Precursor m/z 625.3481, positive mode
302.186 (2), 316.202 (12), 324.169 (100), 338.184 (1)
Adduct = [2M+Na]+
Formula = C17H23N3O2
Instrument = Bruker timsTOF Pro 2
Collision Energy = 20 eV
Ccs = 247.9
